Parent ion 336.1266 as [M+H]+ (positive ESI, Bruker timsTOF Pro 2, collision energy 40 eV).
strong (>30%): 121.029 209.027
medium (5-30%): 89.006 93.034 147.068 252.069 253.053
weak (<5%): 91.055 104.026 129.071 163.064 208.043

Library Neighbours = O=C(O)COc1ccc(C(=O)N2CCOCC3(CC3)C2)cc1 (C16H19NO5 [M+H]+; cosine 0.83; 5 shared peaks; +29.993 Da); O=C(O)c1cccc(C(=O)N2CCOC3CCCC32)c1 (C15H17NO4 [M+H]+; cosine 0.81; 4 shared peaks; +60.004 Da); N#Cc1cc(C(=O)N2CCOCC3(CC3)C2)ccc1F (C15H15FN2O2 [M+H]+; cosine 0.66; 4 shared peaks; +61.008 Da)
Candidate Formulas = C9H23ClFN5O3S (-0.3 ppm), C17H21NO4S (+0.6 ppm), C20H18ClN3 (+1.2 ppm), C7H23Cl2N9S (+5.7 ppm), C17H18FNO5 (+7.2 ppm); 57 CHNOPSFCl formulas within 10 ppm
Formula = C17H21NO4S
Precursor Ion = C17H22NO4S+
Rdbe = 8
Groups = amide; sulfone; benzene ring
Smiles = O=C(c1ccc(S(=O)(=O)C2CC2)cc1)N1CCOCC2(CC2)C1
